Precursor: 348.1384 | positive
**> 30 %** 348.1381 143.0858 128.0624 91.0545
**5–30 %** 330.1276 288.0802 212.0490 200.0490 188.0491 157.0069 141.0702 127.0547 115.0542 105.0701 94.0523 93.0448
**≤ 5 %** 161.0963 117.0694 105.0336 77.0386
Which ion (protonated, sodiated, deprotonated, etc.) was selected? [M+H]+. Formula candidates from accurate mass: C17H21N3O3S (+2.2 ppm), C15H23FNO5P (+3.8 ppm), C11H23F2N3O5S (-4.4 ppm), C14H19F2N3O5 (+5.3 ppm), C17H21F4NS (-5.6 ppm); 72 CHNOPSFCl formulas within 10 ppm. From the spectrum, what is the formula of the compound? C17H21N3O3S. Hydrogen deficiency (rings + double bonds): 9. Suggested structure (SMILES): CNS(=O)(=O)c1ccc(NCC2(c3ccccc3)CC(O)C2)nc1. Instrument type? Bruker timsTOF Pro 2. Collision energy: 20/40/60 eV combined. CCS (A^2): 184.4.
